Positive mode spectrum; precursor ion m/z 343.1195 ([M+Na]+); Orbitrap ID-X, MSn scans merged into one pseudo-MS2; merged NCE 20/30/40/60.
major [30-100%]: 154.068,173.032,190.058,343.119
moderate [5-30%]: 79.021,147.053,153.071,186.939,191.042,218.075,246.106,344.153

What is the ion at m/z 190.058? C7H9N3NaO2+
Loss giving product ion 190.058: C8H11NS
Molecular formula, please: C15H20N4O2S
Number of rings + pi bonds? 8
Canonical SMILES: Cc1nc(C(=O)NC(C)(C)c2nc(C)c(C)s2)c(=O)[nH]c1C
